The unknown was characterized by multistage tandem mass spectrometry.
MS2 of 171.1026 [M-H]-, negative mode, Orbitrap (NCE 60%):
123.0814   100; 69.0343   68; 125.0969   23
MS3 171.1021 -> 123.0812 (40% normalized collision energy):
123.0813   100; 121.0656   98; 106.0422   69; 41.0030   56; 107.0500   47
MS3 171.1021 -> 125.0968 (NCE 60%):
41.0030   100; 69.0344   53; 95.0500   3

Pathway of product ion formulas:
C9H15O3- -(CH4O2)-> C8H11O-
C9H15O3- -(CH2O2)-> C8H13O-
Q: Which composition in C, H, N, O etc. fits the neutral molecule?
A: C9H16O3
Q: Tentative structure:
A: CCC1CCC(O)(C(=O)O)CC1
